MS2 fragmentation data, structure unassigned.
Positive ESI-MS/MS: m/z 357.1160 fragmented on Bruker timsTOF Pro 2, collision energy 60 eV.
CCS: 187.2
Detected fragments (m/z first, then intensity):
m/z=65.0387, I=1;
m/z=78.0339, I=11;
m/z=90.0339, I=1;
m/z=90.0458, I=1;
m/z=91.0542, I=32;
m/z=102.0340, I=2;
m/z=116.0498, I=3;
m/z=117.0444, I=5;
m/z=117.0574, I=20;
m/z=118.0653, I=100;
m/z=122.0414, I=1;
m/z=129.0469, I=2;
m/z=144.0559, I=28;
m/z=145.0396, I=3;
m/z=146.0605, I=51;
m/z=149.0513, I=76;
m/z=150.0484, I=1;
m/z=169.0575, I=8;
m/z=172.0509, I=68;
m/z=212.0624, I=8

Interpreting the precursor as [M+H]+ gives M = 357.1160 - 1.0073, i.e. 356.1087 Da.
The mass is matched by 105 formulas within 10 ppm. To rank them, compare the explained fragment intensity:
C13H20N6O2S2 -0.5 ppm, 100%
C18H14F2N4O2 +0.7 ppm, 100%
C11H14F2N10S -1.2 ppm, 100%
Explained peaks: C18H14F2N4O2 ties C13H20N6O2S2. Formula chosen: C18H14F2N4O2 (+0.7 ppm, RDBE 13).
Candidate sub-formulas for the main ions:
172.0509 C9H6N3O+, loss of C9H9F2NO
169.0575 C8H7F2N2+, loss of C10H8N2O2
149.0513 C8H6FN2+, loss of C10H9FN2O2
146.0605 C9H8NO+, loss of C9H7F2N3O
144.0559 C8H6N3+, loss of C10H9F2NO2
118.0653 C8H8N+, loss of C10H7F2N3O2
91.0542 C7H7+, loss of C11H8F2N4O2; benzyl/tropylium
Assign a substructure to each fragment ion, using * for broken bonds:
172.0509 *CNC(=O)c1c(*)nc2ccccn12
169.0575 *c1c(C(F)F)nc2ccccn12
146.0605 *Cc1ccc2c(c1)CC(=O)N2
Spectrum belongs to 2-(difluoromethyl)-N-[(2-oxo-2,3-dihydro-1H-indol-5-yl)methyl]imidazo[1,2-a]pyridine-3-carboxamide (C18H14F2N4O2); structure given as O=C1Cc2cc(CNC(=O)c3c(C(F)F)nc4ccccn34)ccc2N1.
